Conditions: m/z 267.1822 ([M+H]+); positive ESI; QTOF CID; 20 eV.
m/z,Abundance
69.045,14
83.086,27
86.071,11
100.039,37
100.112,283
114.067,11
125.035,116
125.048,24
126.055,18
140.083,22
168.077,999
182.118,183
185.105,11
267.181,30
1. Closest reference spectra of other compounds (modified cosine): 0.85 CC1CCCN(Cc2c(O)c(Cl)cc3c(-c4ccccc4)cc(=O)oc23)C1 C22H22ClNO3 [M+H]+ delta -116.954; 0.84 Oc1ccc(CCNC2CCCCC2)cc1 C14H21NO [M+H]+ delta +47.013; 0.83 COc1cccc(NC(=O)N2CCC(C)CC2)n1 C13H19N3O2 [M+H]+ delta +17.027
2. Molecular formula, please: C13H22N4O2
3. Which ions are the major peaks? 168.077 C7H10N3O2+, 125.035 C5H5N2O2+, 100.112 C6H14N+
4. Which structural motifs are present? amide
5. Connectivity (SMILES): CC(C)C1(NC(=O)CCc2nc(N(C)C)no2)CC1
